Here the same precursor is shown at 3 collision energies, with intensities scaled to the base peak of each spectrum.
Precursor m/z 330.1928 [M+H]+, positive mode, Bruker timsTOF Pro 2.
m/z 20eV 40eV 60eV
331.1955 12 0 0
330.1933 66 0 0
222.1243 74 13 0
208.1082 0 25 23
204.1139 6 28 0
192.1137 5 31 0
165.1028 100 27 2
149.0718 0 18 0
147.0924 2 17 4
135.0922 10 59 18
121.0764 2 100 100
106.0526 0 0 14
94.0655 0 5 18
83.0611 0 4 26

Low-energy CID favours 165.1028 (C9H13N2O+), whereas high-energy CID favours 121.0764 (C7H9N2+).
FORMULA: C17H23N5O2
SMILES: CN(C)c1ccnc(C(=O)NC2CCOC(c3cncn3C)C2)c1
